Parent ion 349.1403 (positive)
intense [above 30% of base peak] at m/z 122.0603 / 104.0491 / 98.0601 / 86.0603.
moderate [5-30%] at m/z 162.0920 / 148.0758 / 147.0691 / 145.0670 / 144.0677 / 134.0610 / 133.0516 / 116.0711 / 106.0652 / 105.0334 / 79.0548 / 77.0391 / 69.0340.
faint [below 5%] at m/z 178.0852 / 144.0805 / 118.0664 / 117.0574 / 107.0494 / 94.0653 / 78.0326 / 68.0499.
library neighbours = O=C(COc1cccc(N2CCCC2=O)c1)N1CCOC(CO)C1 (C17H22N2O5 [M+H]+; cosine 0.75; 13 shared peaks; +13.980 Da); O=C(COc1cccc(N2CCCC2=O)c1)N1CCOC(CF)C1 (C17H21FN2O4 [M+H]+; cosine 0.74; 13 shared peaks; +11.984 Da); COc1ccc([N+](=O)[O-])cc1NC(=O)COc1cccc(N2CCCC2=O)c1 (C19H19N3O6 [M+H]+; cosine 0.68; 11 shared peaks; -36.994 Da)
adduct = [M+H]+
candidate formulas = C16H26FO3PS (+1.7 ppm), C17H20N2O6 (+2.5 ppm), C19H25O2PS (+5.0 ppm), C23H21FS (-5.1 ppm); 83 CHNOPSFCl formulas within 10 ppm
formula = C17H20N2O6
smiles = O=C(O)C1CN(C(=O)COc2cccc(N3CCCC3=O)c2)CCO1
instrument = Bruker timsTOF Pro 2
collision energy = 60 eV
ccs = 171.3
